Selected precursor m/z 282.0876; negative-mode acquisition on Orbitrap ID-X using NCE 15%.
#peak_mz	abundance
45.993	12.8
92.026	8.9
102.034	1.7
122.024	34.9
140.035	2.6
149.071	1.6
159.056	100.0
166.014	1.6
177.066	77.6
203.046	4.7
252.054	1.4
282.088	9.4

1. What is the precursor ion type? [M-H]-
2. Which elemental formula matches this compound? C15H13N3O3
3. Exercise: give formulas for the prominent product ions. 177.066 C9H9N2O2-, 159.056 C9H7N2O-, 122.024 C6H4NO2-, 45.993 NO2-
4. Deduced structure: c1([N+](=O)[O-])ccc(C2Nc3ccccc3C(=O)N2C)cc1
